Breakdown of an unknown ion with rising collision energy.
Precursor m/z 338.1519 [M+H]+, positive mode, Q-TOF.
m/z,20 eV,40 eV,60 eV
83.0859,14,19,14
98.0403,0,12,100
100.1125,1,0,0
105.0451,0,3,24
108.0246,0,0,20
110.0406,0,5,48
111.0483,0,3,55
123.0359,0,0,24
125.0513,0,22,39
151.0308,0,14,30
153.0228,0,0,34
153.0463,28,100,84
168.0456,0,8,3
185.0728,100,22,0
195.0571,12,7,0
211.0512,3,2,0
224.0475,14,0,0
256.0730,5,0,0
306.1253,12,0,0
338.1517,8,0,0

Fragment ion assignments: 306.1253 C15H17FN3O3+, 224.0475 C9H7FN3O3+, 195.0571 C9H8FN2O2+, 185.0728 C8H10FN2O2+, 153.0463 C7H6FN2O+, 153.0228 C7H4FNO2+, 151.0308 C7H4FN2O+, 125.0513 C6H6FN2+. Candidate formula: C16H20FN3O4. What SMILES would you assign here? COC(=O)Nc1cc(NC(=O)C(=O)NCC2CCCC2)ccc1F.
